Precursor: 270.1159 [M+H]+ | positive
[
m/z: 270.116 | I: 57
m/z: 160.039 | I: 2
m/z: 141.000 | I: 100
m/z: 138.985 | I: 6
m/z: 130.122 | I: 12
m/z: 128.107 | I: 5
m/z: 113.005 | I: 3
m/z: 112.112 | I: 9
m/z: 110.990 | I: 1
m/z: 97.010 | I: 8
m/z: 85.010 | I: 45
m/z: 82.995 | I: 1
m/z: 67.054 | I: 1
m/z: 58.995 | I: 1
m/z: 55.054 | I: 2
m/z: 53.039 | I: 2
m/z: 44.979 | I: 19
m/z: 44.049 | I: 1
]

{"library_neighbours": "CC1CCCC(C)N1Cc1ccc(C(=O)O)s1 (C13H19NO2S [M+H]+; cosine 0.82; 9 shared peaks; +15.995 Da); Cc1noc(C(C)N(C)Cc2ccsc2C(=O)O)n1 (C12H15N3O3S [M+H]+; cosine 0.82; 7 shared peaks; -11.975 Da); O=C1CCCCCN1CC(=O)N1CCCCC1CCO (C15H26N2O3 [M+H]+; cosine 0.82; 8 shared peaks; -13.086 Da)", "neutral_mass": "269.1086", "formula": "C13H19NO3S", "rdbe": "5", "smiles": "O=C(O)c1sccc1CN1CCCCCC1CO", "instrument": "Orbitrap ID-X, MSn scans merged into one pseudo-MS2", "collision_energy": "stepped or merged NCE 20/40/45/60"}
